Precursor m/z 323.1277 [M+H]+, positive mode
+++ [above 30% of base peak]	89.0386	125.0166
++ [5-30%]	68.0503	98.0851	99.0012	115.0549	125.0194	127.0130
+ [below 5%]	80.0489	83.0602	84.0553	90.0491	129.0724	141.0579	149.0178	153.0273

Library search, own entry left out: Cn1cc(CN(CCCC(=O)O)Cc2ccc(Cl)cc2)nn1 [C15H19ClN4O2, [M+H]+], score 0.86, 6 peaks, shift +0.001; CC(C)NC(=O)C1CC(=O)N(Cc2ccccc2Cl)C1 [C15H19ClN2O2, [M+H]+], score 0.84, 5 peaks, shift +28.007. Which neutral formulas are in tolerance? C15H19ClN4O2 (+2.4 ppm), C9H20F2N2O8 (+5.1 ppm), C14H20F2O6 (-7.4 ppm), C16H14N6O2 (+8.1 ppm); 58 CHNOPSFCl formulas within 10 ppm. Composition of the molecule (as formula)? C15H19ClN4O2. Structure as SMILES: C(c1cccc(Cl)c1)N(CCCC(=O)O)Cc1cn(C)nn1. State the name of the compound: 4-{[(3-chlorophenyl)methyl][(1-methyl-1H-1,2,3-triazol-4-yl)methyl]amino}butanoic acid. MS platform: Bruker timsTOF Pro 2. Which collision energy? 60 eV. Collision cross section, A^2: 171.6.
